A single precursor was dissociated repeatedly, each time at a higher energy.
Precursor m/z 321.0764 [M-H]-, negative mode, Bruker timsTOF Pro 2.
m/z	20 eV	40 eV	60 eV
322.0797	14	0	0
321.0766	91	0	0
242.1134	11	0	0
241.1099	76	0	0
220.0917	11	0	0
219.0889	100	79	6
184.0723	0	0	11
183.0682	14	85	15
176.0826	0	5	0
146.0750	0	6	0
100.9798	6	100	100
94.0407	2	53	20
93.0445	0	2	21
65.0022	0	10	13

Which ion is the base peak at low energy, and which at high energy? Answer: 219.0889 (C10H11N4O2-) and 100.9798 (C4H2ClO-), respectively.
Question: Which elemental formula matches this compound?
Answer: C14H15ClN4O3
Question: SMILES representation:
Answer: O=C(NC1CCOCC1Nc1ccncn1)c1ccoc1Cl
